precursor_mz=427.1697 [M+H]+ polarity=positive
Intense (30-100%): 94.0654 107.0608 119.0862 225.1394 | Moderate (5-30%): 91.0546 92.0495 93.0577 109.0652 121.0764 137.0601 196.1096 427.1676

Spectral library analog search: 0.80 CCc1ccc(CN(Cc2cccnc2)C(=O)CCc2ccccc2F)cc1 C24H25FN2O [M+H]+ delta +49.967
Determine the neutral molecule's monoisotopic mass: 426.1613
Candidate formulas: C23H26N2O4S (+2.6 ppm), C18H33Cl2N2O3P (+4.3 ppm), C18H24F2N6O2S (-5.9 ppm), C13H27F4N4O5P (-7.3 ppm), C13H28ClN8O4P (-8.3 ppm); 190 CHNOPSFCl formulas within 10 ppm
Formula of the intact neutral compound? C23H26N2O4S
Proposed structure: CCc1ccc(CN(Cc2cccnc2)S(=O)(=O)c2cc(OC)ccc2OC)cc1
MS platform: Bruker timsTOF Pro 2
Which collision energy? 40 eV
CCS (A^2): 202.7
